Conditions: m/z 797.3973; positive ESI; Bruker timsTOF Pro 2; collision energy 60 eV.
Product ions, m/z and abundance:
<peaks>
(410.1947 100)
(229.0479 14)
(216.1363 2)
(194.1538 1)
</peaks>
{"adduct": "[2M+Na]+", "formula": "C22H29NO5", "precursor_ion": "C44H58N2NaO10+", "smiles": "COc1c(C)c2c(c(O)c1CC=C(C)CCC(=O)N1CCCCC1)C(=O)OC2", "name": "7-hydroxy-5-methoxy-4-methyl-6-[3-methyl-6-oxo-6-(piperidin-1-yl)hex-2-en-1-yl]-1,3-dihydro-2-benzofuran-1-one"}
